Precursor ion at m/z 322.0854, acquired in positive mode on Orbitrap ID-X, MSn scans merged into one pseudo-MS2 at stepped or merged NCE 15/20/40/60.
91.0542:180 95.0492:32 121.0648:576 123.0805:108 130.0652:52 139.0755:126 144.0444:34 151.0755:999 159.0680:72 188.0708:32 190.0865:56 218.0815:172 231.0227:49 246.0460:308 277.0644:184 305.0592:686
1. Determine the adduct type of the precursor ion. [M+H]+
2. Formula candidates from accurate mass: C14H15N3O4S (-0.6 ppm), C10H19F3NO3PS (+1.8 ppm), C9H16ClN7O2S (+2.0 ppm), C6H15Cl2F2N9 (-4.5 ppm); 38 CHNOPSFCl formulas within 5 ppm
3. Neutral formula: C14H15N3O4S
4. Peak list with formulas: 305.0592 C14H13N2O4S+, 246.0460 C12H10N2O2S+, 121.0648 C8H9O+
5. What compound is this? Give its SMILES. COc1ccc(OC)c(-c2cc(=O)[nH]c(=S)n2CC(N)=O)c1
